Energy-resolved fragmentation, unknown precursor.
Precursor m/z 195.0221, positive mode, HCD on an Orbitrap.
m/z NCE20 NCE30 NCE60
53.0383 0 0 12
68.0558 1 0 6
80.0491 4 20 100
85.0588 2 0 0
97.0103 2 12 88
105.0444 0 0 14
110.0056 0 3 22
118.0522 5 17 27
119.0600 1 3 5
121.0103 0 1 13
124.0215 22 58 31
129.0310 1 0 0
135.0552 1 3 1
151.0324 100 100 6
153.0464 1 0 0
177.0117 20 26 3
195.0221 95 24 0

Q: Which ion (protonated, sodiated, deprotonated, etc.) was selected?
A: [M+H]+
Q: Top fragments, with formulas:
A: 177.0117 C8H5N2OS+, 151.0324 C7H7N2S+
Q: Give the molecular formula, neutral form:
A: C8H6N2O2S
Q: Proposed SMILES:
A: c1cc(-c2ccn[nH]2)sc1C(=O)O
